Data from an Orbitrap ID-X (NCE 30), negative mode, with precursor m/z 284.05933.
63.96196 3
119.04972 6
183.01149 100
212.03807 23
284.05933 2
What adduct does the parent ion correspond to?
[M-H]-
Possible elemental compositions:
C10H17F2NO2S2 (-0.9 ppm), C13H8FN5O2 (+1.4 ppm), C12H15NO5S (-1.7 ppm), C13H16FNOS2 (+3.1 ppm), C8H9ClFN9 (+4.4 ppm); 14 CHNOPSFCl formulas within 5 ppm
Best-fit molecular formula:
C12H15NO5S
What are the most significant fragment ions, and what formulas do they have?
212.03807 C9H10NO3S-; 183.01149 C8H7O3S-; 119.04972 C8H7O-
Lost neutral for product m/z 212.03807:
C3H4O2
Detected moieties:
carboxylic acid; sulfonamide; benzene ring
SMILES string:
CC(C(=O)O)N(C)S(=O)(=O)c1ccc2c(c1)CCO2
Substance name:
2-(N-methyl-2,3-dihydro-1-benzofuran-5-sulfonamido)propanoic acid
